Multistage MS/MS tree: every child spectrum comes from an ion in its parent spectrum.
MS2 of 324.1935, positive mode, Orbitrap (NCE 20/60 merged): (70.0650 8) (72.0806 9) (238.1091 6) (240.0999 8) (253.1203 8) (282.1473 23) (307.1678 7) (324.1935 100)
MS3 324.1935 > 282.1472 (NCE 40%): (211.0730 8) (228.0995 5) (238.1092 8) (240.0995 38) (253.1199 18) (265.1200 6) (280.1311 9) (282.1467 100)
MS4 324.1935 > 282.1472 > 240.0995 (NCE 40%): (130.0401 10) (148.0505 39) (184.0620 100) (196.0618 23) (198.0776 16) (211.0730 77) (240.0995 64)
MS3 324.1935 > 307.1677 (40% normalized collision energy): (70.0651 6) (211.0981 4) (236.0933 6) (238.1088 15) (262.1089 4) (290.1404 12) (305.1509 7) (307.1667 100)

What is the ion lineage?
C17H22N7+ -(C3H6)-> C14H16N7+ -(C3H6)-> C11H10N7+
C17H22N7+ -(H3N)-> C17H19N6+
Adduct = [M+H]+
Formula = C17H21N7
Class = Diazanaphthalenes / Naphthyridines
Smiles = N#Cc1c(N2CCCC2)nc(N)c2c(N)nc(N3CCCC3)cc12
